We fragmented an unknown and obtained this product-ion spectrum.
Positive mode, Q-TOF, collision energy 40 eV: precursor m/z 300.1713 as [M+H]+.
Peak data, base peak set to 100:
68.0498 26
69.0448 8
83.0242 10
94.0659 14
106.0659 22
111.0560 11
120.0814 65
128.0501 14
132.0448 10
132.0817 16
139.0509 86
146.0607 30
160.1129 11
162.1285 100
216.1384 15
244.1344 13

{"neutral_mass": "299.1634", "precursor_ion": "C17H22N3O2+", "fragments": "162.1285 C11H16N+, 146.0607 C9H8NO+, 139.0509 C6H7N2O2+, 120.0814 C8H10N+, 68.0498 C4H6N+", "formula": "C17H21N3O2", "rdbe": "9", "groups": "amide, benzene ring", "smiles": "Cc1noc(CCC(=O)N2CCCC(C)c3ccccc32)n1"}
